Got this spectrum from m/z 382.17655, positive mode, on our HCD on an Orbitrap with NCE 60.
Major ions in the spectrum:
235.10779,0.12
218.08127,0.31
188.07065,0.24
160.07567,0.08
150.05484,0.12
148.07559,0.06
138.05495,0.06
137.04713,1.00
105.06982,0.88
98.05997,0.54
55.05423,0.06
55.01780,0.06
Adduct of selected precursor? [M+H]+. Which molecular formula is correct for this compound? C21H23N3O4. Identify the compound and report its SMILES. O=C(NCCc1ccccc1)NCC1CC(=O)N(c2ccc3c(c2)OCO3)C1.
